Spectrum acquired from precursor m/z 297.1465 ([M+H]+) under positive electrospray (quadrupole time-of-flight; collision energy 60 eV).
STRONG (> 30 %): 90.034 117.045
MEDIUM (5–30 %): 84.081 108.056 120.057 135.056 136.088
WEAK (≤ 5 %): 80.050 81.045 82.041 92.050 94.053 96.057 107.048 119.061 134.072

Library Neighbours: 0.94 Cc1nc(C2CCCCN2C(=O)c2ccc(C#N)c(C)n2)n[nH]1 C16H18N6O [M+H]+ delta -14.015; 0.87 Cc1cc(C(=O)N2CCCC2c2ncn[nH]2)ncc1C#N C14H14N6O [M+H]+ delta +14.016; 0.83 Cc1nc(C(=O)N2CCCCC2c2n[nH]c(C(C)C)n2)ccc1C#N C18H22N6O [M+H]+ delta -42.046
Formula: C15H16N6O
Rdbe: 11
Groups: amide, nitrile, pyridine, piperidine
Smiles: c1cc(C(=O)N2CCCCC2c2nc[nH]n2)nc(C)c1C#N
